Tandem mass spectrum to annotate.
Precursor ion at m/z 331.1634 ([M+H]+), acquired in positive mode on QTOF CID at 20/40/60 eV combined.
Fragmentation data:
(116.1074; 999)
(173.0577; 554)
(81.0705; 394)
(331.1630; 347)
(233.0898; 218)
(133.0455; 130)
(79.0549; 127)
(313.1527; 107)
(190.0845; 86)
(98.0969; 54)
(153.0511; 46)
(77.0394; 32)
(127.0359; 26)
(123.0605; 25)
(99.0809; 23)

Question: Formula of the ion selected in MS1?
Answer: C16H22F3N2O2+
Question: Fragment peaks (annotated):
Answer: 313.1527 C16H20F3N2O+, 233.0898 C10H12F3N2O+, 190.0845 C9H11F3N+, 173.0577 C9H8F3+, 153.0511 C9H7F2+, 116.1074 C6H14NO+, 98.0969 C6H12N+, 81.0705 C6H9+
Question: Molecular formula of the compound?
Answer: C16H21F3N2O2
Question: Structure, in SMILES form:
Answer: Cc1cc(C(F)(F)F)ccc1CNC(=O)NC1CCC(CO)C1
